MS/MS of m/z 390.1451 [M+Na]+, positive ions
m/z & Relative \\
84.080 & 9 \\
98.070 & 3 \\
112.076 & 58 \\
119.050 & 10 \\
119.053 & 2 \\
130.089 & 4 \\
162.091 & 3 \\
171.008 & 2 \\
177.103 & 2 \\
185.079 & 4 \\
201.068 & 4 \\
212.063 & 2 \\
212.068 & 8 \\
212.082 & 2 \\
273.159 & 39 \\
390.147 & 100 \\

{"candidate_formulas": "C17H25N3O4S (-1.9 ppm), C10H25N9O2S2 (-3.8 ppm), C12H23ClFN7O3 (+6.5 ppm); 72 CHNOPSFCl formulas within 10 ppm", "formula": "C17H25N3O4S", "precursor_ion": "C17H25N3NaO4S+", "rdbe": "7", "groups": "amide; sulfonamide; benzene ring; pyrrolidine", "smiles": "CNS(=O)(=O)CC1CCCN1C(=O)C(C)NC(=O)c1cccc(C)c1", "name": "3-methyl-N-(1-{2-[(methylsulfamoyl)methyl]pyrrolidin-1-yl}-1-oxopropan-2-yl)benzamide", "instrument": "Bruker timsTOF Pro 2", "collision_energy": "40 eV", "ccs": "190.3"}
